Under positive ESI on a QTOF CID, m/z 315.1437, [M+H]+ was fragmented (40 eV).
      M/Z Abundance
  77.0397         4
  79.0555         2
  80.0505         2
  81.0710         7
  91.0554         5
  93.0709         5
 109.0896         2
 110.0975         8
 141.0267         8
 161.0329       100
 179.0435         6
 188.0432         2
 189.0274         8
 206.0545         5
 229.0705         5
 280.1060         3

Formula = C14H17F3N4O
Fragments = 189.0274 C7H4F3N2O+, 161.0329 C6H4F3N2+, 110.0975 C7H12N+
Groups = amide, primary amine, pyrrolidine, pyrimidine, trifluoromethyl
Smiles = C1(N)CN(C(=O)c2nc(C)cc(C(F)(F)F)n2)CC12CCC2
